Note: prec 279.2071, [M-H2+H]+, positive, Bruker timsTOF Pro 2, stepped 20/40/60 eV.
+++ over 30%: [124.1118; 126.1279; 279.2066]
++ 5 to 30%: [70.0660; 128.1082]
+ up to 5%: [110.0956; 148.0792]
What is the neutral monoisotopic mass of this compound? 280.2151. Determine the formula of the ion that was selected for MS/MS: C16H27N2O2+. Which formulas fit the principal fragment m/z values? 128.1082 C7H14NO+; 126.1279 C8H16N+; 124.1118 C8H14N+; 70.0660 C4H8N+. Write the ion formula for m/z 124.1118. C8H14N+. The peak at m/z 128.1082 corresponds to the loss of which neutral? C9H13NO. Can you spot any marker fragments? 70.0660 = pyrrolinium (proline/pyrrolidine immonium). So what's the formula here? C16H28N2O2. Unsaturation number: 4. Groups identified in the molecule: amide, tertiary amine, morpholine, pyrrolidine. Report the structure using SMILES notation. CC(C)CN1CCCC1C(=O)N1CCOC2CCCC21.
